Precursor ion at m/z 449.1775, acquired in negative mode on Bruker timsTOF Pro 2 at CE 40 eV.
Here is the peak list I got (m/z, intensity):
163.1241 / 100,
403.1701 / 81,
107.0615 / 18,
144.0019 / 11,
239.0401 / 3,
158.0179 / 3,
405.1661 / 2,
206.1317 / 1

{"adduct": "[M+HCOO]-", "formula": "C21H26ClFN4O", "smiles": "CC(C)Cn1ncc(C(=O)NC2CCN(c3ccc(Cl)c(F)c3)C2)c1C1CC1"}
